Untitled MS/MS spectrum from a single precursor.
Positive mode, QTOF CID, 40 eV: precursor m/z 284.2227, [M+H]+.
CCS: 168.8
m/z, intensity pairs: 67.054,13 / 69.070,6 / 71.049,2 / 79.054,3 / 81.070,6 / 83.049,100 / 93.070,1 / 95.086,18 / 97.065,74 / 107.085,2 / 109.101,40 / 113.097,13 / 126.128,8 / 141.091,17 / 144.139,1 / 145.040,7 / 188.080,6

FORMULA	C16H29NO3
SMILES	CC(C(=O)NCC1(C)CCCCC1O)C1CCOCC1
